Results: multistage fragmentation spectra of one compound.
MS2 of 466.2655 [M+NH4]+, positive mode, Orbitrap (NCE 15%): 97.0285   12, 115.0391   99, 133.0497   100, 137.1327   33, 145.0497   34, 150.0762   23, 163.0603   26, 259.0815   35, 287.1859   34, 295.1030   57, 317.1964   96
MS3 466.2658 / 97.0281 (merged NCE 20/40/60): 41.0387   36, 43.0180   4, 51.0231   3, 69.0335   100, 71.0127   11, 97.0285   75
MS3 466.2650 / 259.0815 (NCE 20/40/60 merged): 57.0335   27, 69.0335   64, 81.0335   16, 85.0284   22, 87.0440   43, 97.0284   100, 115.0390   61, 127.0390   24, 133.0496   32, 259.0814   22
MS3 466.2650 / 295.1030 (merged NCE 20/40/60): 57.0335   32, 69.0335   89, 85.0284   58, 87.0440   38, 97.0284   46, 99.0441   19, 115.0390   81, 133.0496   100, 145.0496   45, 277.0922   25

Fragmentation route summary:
C21H40NO10+, minus C16H35NO8 gives C5H5O2+
C21H40NO10+, minus C10H25NO3 gives C11H15O7+
C21H40NO10+, minus C10H21NO gives C11H19O9+
Identify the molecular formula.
C21H36O10
Assigned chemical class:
Prenol lipids / Terpene glycosides
SMILES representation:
C1(OCC2CCC3CC2C3(C)C)OC(COC2OCC(O)(CO)C2O)C(O)C(O)C1O
